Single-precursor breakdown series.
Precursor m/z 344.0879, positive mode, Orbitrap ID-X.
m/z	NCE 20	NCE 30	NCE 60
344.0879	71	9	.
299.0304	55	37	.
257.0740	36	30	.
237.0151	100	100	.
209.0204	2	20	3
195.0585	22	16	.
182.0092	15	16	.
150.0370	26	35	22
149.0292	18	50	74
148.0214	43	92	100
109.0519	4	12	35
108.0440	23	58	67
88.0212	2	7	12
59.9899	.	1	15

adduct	[M+H]+
formula	C17H17N3OS2
smiles	CCNC(=S)Nc1ccc(OCc2nc3ccccc3s2)cc1
